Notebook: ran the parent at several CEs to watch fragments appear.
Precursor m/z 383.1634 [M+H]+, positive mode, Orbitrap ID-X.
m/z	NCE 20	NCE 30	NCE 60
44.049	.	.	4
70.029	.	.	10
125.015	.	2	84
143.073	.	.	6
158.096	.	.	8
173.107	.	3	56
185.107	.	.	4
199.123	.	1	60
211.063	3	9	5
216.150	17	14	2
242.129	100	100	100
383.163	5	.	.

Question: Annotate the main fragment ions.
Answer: 242.129 C14H16N3O+; 216.150 C13H18N3+; 199.123 C13H15N2+; 173.107 C11H13N2+; 125.015 C7H6Cl+
Question: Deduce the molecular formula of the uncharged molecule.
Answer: C21H23ClN4O
Question: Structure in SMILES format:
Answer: C(CNC(=O)NCc1ccc(Cl)cc1)n1nc(C)c(-c2ccccc2)c1C
